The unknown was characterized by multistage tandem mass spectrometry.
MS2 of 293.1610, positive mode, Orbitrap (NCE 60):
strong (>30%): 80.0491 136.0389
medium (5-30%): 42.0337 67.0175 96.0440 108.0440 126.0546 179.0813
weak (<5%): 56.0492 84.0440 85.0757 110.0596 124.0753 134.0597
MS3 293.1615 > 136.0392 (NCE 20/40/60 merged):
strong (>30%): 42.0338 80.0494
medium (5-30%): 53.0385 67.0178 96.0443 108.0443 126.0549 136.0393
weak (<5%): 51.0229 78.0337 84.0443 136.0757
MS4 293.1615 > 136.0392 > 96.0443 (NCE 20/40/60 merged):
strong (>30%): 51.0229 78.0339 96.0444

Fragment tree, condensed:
C14H21N4O3+ -(C7H15N3O)-> C7H6NO2+ -(C2O)-> C5H6NO+
1. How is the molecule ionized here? [M+H]+
2. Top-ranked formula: C14H20N4O3
3. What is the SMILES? CCNC(=O)N1CCN(C(=O)c2ccn(C)c(=O)c2)CC1
